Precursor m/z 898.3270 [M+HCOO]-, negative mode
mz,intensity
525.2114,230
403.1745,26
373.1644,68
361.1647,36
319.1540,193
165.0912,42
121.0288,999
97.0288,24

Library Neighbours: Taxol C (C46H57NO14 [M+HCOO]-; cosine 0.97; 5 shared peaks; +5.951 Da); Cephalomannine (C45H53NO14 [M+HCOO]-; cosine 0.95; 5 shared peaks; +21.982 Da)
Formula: C47H51NO14
Class: Prenol lipids / Diterpenoids
Groups: ester, amide, ketone, alcohol, benzene ring
Smiles: CC(=O)OC1C(=O)C2(C)C(O)CC3OCC3(OC(C)=O)C2C(OC(=O)c2ccccc2)C2(O)CC(OC(=O)C(O)C(NC(=O)c3ccccc3)c3ccccc3)C(C)=C1C2(C)C
Main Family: Taxaceae
Instrument: Orbitrap ID-X
Collision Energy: merged NCE 15/20/60
